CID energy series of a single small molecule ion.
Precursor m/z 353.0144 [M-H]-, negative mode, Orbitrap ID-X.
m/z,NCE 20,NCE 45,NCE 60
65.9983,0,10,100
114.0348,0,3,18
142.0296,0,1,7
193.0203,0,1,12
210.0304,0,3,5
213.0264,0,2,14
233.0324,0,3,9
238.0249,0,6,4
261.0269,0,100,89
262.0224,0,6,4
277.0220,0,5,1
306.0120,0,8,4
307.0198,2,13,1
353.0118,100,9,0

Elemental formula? C13H5F3N4O5. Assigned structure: [nH]1c(-c2cccc([N+](=O)[O-])c2)c([N+](=O)[O-])c(C(F)(F)F)c(C#N)c1=O. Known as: SynuClean-D.
